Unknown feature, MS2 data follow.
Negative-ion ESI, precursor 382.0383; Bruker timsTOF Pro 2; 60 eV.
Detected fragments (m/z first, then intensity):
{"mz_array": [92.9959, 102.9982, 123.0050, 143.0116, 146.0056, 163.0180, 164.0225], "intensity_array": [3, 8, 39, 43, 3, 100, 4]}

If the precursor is [M-H]-, then M = 382.0383 + 1.0073 = 383.0456 Da.
With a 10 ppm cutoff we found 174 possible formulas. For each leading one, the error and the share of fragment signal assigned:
C11H17N3O8S2 -0.3 ppm, 100%
C12H7F6N5O3 +0.7 ppm, 100%
C17H10ClF4N3O +1.9 ppm, 100%
Explained-intensity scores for C17H10ClF4N3O and C11H17N3O8S2 are indistinguishable; the molecular formula is C17H10ClF4N3O (+1.9 ppm, RDBE 12).
My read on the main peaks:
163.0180 C7H3F4-, loss of C10H6ClN3O
143.0116 C7H2F3-, loss of C10H7ClFN3O
123.0050 C7HF2-, loss of C10H8ClF2N3O
Spectrum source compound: O=C(Nc1ccn(-c2ccccc2Cl)n1)c1ccc(F)cc1C(F)(F)F, C17H10ClF4N3O.
